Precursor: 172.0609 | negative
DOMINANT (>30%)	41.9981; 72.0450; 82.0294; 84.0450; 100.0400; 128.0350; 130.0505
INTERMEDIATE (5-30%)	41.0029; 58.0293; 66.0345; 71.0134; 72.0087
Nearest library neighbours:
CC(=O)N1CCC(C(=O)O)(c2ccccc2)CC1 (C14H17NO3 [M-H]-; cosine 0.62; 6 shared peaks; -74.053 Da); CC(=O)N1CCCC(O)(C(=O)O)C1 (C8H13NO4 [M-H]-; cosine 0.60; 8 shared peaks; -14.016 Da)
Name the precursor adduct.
[M-H]-
Neutral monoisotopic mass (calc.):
173.0688
So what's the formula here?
C7H11NO4
Fragment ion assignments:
128.0350 C5H6NO3-; 72.0450 C3H6NO-; 41.9981 CNO-
Chemical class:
Amino acids, peptides, and analogues
Connectivity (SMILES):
CC(=O)N1CC(O)CC1C(=O)O
Which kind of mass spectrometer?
Orbitrap ID-X
Energy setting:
NCE 60%
